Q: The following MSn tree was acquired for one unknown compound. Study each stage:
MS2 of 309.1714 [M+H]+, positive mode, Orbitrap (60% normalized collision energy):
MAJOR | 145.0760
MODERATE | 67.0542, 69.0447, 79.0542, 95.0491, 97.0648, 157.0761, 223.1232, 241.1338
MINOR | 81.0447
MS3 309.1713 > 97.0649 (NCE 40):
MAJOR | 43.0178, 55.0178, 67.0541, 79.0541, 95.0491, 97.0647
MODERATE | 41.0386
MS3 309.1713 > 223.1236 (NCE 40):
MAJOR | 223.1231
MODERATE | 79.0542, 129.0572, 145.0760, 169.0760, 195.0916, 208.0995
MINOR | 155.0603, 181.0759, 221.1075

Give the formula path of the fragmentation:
C18H21N4O+ -(C12H12N4)-> C6H9O+
C18H21N4O+ -(C3H6N2O)-> C15H15N2+
Question: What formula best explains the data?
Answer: C18H20N4O
Question: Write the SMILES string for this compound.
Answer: OC1CC(Cn2cccn2)CC1Nc1ccnc2ccccc12
